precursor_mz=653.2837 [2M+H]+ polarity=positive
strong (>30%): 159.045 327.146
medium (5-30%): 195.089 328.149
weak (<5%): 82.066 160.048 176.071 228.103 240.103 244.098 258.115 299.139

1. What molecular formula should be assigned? C17H18N4O3
2. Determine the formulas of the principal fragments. 327.146 C17H19N4O3+, 195.089 C8H11N4O2+, 159.045 C10H7O2+
3. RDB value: 11
4. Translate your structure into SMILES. Cc1c(C(=O)N2CCC(O)(Cn3ccnn3)C2)oc2ccccc12
5. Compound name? 1-(3-methyl-1-benzofuran-2-carbonyl)-3-[(1H-1,2,3-triazol-1-yl)methyl]pyrrolidin-3-ol
6. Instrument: Bruker timsTOF Pro 2
7. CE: stepped 20/40/60 eV
8. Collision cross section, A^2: 232.3
